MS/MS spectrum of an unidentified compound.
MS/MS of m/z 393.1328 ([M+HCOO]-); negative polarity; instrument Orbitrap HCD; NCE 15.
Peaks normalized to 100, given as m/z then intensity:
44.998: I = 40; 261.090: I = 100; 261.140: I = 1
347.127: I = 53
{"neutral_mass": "348.1353", "formula": "C17H21ClN4O2", "groups": "amide, benzene ring, aryl chloride", "smiles": "Cc1ccc(NCCNC(=O)C(C)(C)Oc2ccc(Cl)cc2)nn1"}
